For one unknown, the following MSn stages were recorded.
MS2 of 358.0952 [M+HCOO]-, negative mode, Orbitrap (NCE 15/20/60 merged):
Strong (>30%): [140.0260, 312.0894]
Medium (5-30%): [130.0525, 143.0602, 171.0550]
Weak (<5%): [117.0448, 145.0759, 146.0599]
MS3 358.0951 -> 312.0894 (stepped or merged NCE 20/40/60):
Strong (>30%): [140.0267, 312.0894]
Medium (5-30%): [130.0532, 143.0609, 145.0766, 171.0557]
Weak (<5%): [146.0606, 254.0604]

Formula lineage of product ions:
C18H17ClN3O3- -(CH2O2)-> C17H15ClN3O-
Formula: C17H16ClN3O
Smiles: Cc1ccc(NC(=O)CCc2ccc3nc[nH]c3c2)cc1Cl
Name: 3-(1H-1,3-BENZODIAZOL-5-YL)-N-(3-CHLORO-4-METHYLPHENYL)PROPANAMIDE
